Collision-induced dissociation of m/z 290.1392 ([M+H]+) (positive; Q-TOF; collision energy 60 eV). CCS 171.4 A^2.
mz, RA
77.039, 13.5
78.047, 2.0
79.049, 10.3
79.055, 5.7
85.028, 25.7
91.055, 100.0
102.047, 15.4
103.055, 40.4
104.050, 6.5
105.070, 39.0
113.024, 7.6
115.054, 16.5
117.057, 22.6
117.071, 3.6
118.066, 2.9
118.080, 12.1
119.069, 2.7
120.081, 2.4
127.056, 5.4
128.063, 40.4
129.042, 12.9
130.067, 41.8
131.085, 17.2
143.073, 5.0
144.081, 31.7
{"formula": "C16H19NO4", "groups": "carboxylic acid, amide, benzene ring, morpholine", "smiles": "CC1CN(C(=O)C2CC2C(=O)O)CC(c2ccccc2)O1"}
